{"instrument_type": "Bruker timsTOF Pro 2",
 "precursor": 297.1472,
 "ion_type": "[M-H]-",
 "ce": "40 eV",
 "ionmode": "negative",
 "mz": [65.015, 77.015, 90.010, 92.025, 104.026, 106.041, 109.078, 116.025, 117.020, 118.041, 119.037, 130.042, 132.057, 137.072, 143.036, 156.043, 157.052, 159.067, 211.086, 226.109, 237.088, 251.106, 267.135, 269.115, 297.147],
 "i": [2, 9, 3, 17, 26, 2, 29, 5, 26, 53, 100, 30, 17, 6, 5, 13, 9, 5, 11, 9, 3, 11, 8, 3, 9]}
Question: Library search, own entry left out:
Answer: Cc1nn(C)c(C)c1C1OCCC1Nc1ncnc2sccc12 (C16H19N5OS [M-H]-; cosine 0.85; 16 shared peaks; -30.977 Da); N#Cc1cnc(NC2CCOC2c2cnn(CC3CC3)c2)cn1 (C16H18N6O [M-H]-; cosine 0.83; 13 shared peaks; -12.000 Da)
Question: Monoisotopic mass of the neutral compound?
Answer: 298.1542
Question: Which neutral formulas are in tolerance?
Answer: C15H18N6O (+0.9 ppm), C13H28FO2PS (+4.4 ppm), C12H24F2N2O2S (+6.1 ppm), C10H24FN4O3P (-8.5 ppm), C11H24ClFN4O2 (-9.1 ppm); 28 CHNOPSFCl formulas within 10 ppm
Question: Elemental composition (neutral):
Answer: C15H18N6O
Question: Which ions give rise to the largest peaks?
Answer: 130.042 C7H4N3-, 119.037 C5H3N4-, 118.041 C6H4N3-, 109.078 C6H9N2-, 104.026 C5H2N3-
Question: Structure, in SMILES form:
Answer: Cc1nn(C)c(C)c1C1OCCC1Nc1cnc(C#N)cn1
